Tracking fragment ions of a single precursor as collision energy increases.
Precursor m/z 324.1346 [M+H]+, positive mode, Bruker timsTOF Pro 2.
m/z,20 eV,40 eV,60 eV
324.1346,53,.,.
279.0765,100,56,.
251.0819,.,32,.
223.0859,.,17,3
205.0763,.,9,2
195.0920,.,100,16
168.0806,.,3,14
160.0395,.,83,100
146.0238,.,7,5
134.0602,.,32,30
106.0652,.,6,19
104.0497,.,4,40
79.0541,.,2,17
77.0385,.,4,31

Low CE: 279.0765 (C16H11N2O3+) most intense. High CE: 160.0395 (C9H6NO2+) most intense.
Fragments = 279.0765 C16H11N2O3+, 251.0819 C15H11N2O2+, 223.0859 C14H11N2O+, 195.0920 C13H11N2+, 160.0395 C9H6NO2+, 134.0602 C8H8NO+, 106.0652 C7H8N+, 104.0497 C7H6N+
Formula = C18H17N3O3
Smiles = CCNC(=O)c1cccc(NC(=O)c2cc3nc(C)ccc3o2)c1
